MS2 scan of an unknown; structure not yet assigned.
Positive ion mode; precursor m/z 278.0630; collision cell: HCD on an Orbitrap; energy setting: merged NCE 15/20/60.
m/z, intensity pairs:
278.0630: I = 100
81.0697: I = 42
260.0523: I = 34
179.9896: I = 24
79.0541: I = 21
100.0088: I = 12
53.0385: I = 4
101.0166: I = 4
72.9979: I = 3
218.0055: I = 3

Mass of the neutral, [M+H]+ basis: 278.0630 - 1.0073 = 277.0557 Da
For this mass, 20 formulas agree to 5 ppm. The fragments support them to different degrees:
C7H9F2N7OS 0.0 ppm, 100%
C9H15N3O3S2 +0.9 ppm, 100%
C9H12F5NOS -0.9 ppm, 89%
C17H11NOS -1.5 ppm, 89%
C8H11N3O8 +4.0 ppm, 87%
Tied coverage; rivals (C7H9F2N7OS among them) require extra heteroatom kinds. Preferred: C9H15N3O3S2, +0.9 ppm, RDBE 4.
Interpretation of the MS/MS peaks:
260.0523 C9H14N3O2S2+, loss of water (H2O)
179.9896 C3H6N3O2S2+, loss of C6H10O
101.0166 C3H5N2S+, loss of C6H11NO3S
100.0088 C3H4N2S+, loss of C6H12NO3S
81.0697 C6H9+, loss of C3H7N3O3S2
79.0541 C6H7+, loss of C3H9N3O3S2
53.0385 C4H5+, loss of C5H11N3O3S2
Product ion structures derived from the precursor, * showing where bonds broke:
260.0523 *C1CCCC(Nc2ncc(S(N)(=O)=O)s2)C1
179.9896 *Nc1ncc(S(N)(=O)=O)s1
101.0166 *Nc1ncc(*)s1
100.0088 *Nc1ncc(*)s1
Candidate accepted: NS(=O)(=O)c1cnc(NC2CCCC(O)C2)s1, C9H15N3O3S2.
